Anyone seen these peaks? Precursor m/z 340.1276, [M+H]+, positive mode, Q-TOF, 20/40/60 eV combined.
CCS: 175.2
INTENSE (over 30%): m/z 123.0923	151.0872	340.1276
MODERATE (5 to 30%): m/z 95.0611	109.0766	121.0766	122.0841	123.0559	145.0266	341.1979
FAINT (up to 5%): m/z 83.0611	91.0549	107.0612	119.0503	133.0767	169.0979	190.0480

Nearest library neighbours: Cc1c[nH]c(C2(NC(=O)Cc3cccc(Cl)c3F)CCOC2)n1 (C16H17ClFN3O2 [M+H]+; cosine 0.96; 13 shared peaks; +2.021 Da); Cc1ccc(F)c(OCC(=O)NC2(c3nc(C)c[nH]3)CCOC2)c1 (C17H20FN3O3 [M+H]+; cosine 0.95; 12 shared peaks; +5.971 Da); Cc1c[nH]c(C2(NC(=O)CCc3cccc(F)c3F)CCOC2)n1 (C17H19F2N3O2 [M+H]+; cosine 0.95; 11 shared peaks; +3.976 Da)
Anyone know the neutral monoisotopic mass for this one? 339.1195
Formulas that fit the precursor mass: C16H16F3N3O2 (+2.5 ppm), C14H13N9O2 (+3.3 ppm), C18H23ClFNS (-6.1 ppm), C15H22N3O2PS (+9.7 ppm), C14H15F6N3 (+9.8 ppm); 64 CHNOPSFCl formulas within 10 ppm
Formula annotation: C16H16F3N3O2
Identify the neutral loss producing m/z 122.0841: C9H7F3NO2
Count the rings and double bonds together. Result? 9
What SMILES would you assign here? Cc1c[nH]c(C2(NC(=O)Cc3cc(F)c(F)cc3F)CCOC2)n1
